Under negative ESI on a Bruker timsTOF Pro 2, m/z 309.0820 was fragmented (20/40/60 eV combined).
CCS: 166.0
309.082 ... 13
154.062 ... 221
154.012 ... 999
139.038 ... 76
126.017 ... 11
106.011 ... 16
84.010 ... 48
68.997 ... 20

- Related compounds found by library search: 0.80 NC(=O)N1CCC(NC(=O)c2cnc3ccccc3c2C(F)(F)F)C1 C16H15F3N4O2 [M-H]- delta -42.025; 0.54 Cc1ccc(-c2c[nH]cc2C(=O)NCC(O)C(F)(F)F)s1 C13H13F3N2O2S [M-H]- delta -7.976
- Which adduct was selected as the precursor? [M-H]-
- Based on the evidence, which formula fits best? C10H13F3N4O4
- Annotate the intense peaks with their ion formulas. 154.062 C6H8N3O2-, 154.012 C4H3F3NO2-
- Compound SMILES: COC(=O)c1cc(NC(=O)NCC(O)C(F)(F)F)n(C)n1
- Which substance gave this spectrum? methyl 1-methyl-5-{[(3,3,3-trifluoro-2-hydroxypropyl)carbamoyl]amino}-1H-pyrazole-3-carboxylate
